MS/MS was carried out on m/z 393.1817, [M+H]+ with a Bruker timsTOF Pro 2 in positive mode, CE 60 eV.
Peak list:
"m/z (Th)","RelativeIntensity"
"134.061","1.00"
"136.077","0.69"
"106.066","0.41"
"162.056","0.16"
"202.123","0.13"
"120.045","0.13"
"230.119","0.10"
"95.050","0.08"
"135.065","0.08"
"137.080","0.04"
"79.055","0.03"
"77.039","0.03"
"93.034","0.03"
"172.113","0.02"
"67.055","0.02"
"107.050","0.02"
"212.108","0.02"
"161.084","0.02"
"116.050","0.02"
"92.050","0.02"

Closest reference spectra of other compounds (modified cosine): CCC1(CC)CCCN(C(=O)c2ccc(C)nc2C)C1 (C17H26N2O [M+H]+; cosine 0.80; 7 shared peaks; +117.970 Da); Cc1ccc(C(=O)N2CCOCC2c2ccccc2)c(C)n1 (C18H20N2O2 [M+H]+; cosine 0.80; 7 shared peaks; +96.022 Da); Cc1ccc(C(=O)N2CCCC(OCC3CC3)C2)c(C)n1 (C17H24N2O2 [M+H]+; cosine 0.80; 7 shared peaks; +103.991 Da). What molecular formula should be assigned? C23H24N2O4. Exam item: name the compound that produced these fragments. 4-[(1R,3S)-3-(3,4-dihydro-2H-1,4-benzoxazine-4-carbonyl)cyclopentanecarbonyl]-3,4-dihydro-2H-1,4-benzoxazine. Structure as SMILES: C1(C(=O)N2CCOc3ccccc32)CCC(C(=O)N2CCOc3ccccc32)C1.
